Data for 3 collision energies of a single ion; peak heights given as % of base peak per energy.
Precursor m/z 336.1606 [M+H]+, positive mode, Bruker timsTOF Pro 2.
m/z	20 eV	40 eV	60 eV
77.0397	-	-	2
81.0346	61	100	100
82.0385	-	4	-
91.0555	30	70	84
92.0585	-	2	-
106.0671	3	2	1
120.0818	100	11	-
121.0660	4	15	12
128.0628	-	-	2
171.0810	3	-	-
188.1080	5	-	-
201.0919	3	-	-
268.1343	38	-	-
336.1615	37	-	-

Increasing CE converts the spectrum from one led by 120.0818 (C8H10N+) to one led by 81.0346 (C5H5O+).
Formula: C21H21NO3
Smiles: COc1cccc(CC(=O)N(Cc2ccccc2)Cc2ccco2)c1
